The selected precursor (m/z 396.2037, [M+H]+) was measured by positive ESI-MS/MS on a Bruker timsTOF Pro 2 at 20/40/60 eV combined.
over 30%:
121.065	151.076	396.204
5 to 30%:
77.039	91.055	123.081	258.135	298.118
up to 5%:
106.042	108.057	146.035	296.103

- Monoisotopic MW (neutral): 395.1957
- Which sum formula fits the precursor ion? C21H26N5O3+
- Annotate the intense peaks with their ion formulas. 258.135 C13H16N5O+, 151.076 C9H11O2+, 123.081 C8H11O+, 121.065 C8H9O+, 91.055 C7H7+
- What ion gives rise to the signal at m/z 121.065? C8H9O+
- For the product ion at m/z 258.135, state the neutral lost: C8H10O2
- What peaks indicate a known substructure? 121.065 = methoxybenzyl, 91.055 = benzyl/tropylium, 77.039 = phenyl
- Elemental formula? C21H25N5O3
- Total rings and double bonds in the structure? 12
- Detected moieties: amide, methoxy, secondary amine, benzene ring, pyridine, pyrazole
- Compound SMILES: COc1ccc(Cn2ncc3cc(C(=O)N4CCCNCC4)cnc32)c(OC)c1
- Name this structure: 1-{1-[(2,4-dimethoxyphenyl)methyl]-1H-pyrazolo[3,4-b]pyridine-5-carbonyl}-1,4-diazepane
